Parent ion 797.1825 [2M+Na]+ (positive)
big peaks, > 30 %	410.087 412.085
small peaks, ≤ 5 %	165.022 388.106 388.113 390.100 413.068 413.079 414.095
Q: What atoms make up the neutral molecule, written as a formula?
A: C17H17ClF3N3O2
Q: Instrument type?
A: Bruker timsTOF Pro 2
Q: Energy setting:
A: 60 eV
Q: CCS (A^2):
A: 286.4
